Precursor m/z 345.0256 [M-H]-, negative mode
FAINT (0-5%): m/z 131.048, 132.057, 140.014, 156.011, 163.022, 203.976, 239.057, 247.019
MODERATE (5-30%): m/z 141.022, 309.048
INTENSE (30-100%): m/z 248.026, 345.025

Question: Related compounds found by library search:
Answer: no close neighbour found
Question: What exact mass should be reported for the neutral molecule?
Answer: 346.0325
Question: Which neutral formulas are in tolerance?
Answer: C11H7N8O4P (+0.3 ppm), C12H15ClN4O2S2 (+1.1 ppm), C7H16Cl2F3N4O2P (-3.3 ppm), C11H19ClO6S2 (+5.0 ppm), C12H9ClF6N2O (+6.1 ppm); 137 CHNOPSFCl formulas within 10 ppm
Question: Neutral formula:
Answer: C12H15ClN4O2S2
Question: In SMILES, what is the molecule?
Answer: CCNc1ncc(S(=O)(=O)N(C)Cc2cscn2)cc1Cl
Question: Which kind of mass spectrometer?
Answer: Bruker timsTOF Pro 2
Question: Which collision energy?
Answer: 20/40/60 eV combined
Question: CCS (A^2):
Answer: 189.3
